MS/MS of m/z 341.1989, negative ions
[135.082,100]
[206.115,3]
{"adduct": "[M-H]-", "neutral_mass": "342.2056", "formula": "C19H26N4O2", "smiles": "COCc1cccc(CC(=O)NC2CCc3nc(C(C)C)nn3C2)c1", "instrument": "Bruker timsTOF Pro 2", "collision_energy": "40 eV", "ccs": "204.3"}
